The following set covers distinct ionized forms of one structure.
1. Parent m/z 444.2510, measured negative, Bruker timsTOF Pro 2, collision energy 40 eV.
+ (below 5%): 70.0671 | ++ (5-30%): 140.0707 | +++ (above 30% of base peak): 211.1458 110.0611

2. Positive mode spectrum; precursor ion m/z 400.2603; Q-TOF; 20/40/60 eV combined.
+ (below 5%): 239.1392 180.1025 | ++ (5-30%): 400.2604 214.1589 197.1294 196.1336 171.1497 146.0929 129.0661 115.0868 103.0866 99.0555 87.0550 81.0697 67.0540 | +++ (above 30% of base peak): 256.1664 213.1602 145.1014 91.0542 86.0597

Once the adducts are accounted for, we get 399.2528 from 444.2510 as [M+HCOO]-; 399.2530 from 400.2603 as [M+H]+.
{"formula": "C23H33N3O3", "fragments": "from the [M+HCOO]- precursor, 211.1458 C11H19N2O2-; 140.0707 C7H10NO2-; 110.0611 C6H8NO-; 70.0671 C4H8N-", "smiles": "CC(=O)N1CCN(C(=O)NC(c2ccccc2)C2CCC2)CCC12CCOCC2"}
